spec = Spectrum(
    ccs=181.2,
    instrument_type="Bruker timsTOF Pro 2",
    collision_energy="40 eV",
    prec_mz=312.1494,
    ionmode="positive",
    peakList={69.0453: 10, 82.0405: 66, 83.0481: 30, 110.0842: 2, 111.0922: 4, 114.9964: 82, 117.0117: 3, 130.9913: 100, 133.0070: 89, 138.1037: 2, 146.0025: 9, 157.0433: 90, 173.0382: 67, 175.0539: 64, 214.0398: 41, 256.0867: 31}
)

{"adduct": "[M+H]+", "neutral_mass": "311.1416", "precursor_ion": "C13H22N5O2S+", "fragments": "157.0433 C6H9N2OS+; 133.0070 C3H5N2O2S+; 130.9913 C3H3N2O2S+", "formula": "C13H21N5O2S", "rdbe": "6", "groups": "aniline nitrogen, sulfonamide, pyrazole", "smiles": "CC(C)n1cc(S(=O)(=O)Nc2cnn(C(C)(C)C)c2)cn1"}
